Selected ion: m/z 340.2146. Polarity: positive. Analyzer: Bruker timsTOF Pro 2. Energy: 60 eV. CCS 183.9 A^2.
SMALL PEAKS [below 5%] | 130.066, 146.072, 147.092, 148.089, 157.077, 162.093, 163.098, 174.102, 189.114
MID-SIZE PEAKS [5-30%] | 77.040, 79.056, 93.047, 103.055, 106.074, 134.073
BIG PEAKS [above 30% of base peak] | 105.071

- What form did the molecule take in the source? [M+H]+
- Give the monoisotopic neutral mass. 339.2059
- Label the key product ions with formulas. 105.071 C8H9+; 79.056 C6H7+; 77.040 C6H5+
- Propose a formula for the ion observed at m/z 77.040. C6H5+
- Anyone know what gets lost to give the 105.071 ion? C11H17N5O
- Predicted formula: C19H25N5O
- Functional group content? amide, secondary amine, aniline nitrogen, benzene ring, pyrrolidine, pyrimidine
- SMILES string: Cc1cccc(CNC2CCN(c3nc(C(N)=O)nc(C)c3C)C2)c1
